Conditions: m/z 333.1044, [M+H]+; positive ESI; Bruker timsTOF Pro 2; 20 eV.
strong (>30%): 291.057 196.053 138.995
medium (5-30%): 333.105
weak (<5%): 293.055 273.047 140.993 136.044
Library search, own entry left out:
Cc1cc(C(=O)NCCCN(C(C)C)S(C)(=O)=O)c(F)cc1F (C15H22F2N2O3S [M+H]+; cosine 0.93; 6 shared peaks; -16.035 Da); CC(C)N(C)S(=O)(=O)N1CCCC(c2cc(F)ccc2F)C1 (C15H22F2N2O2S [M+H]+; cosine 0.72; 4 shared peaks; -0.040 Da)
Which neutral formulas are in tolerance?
C14H21ClN2O3S (+3.0 ppm), C11H20Cl2F2N4O (-3.3 ppm), C13H18F2N4S2 (+9.1 ppm); 81 CHNOPSFCl formulas within 10 ppm
Predicted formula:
C14H21ClN2O3S
Neutral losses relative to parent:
C3H6 (propene) to 291.057
Annotated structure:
CC(C)N(CCCNC(=O)c1ccccc1Cl)S(C)(=O)=O
Name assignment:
2-chloro-N-{3-[N-(propan-2-yl)methanesulfonamido]propyl}benzamide
